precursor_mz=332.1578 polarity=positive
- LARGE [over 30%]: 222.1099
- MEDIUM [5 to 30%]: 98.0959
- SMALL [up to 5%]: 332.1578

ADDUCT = [M+H]+
NEUTRAL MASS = 331.1508
FORMULA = C15H20F3N3O2
GROUPS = amide, piperidine, trifluoromethyl
SMILES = FC(F)(F)CCC(=O)N1CCC(COc2ccc(C)nn2)CC1
INSTRUMENT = Orbitrap ID-X
COLLISION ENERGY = NCE 15%
